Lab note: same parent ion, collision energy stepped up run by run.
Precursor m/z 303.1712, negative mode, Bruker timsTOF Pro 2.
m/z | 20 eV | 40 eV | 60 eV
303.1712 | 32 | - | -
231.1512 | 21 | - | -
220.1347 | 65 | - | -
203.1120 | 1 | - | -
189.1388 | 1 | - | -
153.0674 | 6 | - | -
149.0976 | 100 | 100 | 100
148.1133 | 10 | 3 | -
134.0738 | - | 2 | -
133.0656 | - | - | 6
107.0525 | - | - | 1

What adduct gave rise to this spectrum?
[M-H]-
For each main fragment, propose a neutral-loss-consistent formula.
231.1512 C14H19N2O-, 220.1347 C13H18NO2-, 149.0976 C10H13O-
Neutral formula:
C17H24N2O3
Proposed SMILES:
Cc1ccc(C(C)C)c(OC(C)C(=O)NC2CNC(=O)C2)c1
